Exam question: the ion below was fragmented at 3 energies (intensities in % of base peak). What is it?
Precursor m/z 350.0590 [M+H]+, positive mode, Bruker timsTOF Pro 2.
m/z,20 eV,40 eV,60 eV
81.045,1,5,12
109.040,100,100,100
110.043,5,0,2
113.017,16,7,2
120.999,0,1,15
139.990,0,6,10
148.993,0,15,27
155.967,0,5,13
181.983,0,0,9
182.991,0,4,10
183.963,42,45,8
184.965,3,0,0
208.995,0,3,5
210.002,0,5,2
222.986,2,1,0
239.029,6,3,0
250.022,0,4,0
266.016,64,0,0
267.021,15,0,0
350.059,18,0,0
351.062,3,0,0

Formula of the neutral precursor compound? C13H12ClN7OS. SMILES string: Cn1nccc1C(=O)Nc1cc(Cl)ccc1Sc1nnnn1C.
